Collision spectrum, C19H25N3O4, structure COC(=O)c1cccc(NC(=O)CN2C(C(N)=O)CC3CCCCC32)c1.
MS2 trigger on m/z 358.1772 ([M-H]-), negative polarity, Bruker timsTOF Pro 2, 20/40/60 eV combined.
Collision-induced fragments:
91.044:205[C6H5N-] 135.035:426 150.057:999[C8H8NO2-] 207.115:422[C11H15N2O2-] 207.120:79 207.122:63 358.175:239[C19H24N3O4-]
Ion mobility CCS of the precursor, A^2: 190.3
